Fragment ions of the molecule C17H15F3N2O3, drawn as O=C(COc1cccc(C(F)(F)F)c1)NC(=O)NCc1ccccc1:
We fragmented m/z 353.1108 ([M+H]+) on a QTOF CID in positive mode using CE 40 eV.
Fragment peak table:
91.055,100[C7H7+] 127.035,6[C7H5F2+] 145.027,12[C7H4F3+] 147.042,7[C7H6F3+] 173.032,3 175.037,49[C8H6F3O+]
